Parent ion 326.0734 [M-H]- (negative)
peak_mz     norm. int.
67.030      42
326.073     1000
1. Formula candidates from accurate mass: C7H17F3N3O6P (-0.1 ppm), C14H18ClN3O2S (-0.5 ppm), C11H19ClFN3O3S (-3.9 ppm), C9H13ClF3N7O (-4.7 ppm); 36 CHNOPSFCl formulas within 5 ppm
2. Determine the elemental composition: C14H18ClN3O2S
3. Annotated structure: O=S(=O)(NCCCn1ccnc1)c1cc(C)c(Cl)cc1C
4. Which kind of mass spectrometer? Orbitrap ID-X
5. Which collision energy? NCE 20
